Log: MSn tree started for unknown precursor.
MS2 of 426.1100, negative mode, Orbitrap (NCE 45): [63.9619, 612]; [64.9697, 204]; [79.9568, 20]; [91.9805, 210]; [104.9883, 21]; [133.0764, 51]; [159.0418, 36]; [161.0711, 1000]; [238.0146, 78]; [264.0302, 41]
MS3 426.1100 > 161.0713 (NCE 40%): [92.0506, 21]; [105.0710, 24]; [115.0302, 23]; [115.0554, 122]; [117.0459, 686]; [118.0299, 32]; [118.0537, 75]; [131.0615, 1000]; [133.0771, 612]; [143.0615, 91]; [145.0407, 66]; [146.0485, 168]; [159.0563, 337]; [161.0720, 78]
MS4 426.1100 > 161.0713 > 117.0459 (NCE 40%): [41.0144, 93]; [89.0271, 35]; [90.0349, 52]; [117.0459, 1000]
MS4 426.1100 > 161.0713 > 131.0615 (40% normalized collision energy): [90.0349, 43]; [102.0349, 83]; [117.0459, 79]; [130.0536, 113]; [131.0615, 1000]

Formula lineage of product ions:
C19H19F3N3O3S- -(C10H10F3NO2S)-> C9H9N2O- -(C2H4O)-> C7H5N2-
C19H19F3N3O3S- -(C10H10F3NO2S)-> C9H9N2O- -(CH2O)-> C8H7N2-
1. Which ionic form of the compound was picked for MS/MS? [M-H]-
2. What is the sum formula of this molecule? C19H20F3N3O3S
3. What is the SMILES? Cc1nn(CCNS(=O)(=O)Cc2ccc(C(F)(F)F)cc2)c(C)c1-c1ccco1
